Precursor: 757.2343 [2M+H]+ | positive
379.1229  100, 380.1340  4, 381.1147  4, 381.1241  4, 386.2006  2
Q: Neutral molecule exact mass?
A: 378.1150
Q: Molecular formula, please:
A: C20H18N4O2S
Q: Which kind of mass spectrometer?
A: Bruker timsTOF Pro 2
Q: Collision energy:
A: 20 eV
Q: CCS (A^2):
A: 267.0
